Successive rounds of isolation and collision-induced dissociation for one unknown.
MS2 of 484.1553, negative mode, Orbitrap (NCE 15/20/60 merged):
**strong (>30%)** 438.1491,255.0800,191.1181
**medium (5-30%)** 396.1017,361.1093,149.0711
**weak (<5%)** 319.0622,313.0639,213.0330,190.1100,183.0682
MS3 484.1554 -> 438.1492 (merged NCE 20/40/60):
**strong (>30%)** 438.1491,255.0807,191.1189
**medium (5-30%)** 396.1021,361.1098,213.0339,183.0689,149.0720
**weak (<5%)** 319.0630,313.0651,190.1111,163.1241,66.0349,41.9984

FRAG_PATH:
C24H26N3O6S- -(CH2O2)-> C23H24N3O4S-
Q: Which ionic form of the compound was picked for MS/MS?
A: [M+HCOO]-
Q: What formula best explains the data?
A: C23H25N3O4S
Q: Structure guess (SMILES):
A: CC(C)N1CCCn2cc(S(=O)(=O)Nc3ccc(Oc4ccccc4)cc3)cc2C1=O
Q: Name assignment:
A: 1-OXO-N-(4-PHENOXYPHENYL)-2-(PROPAN-2-YL)-1H,2H,3H,4H,5H-PYRROLO[1,2-A][1,4]DIAZEPINE-8-SULFONAMIDE
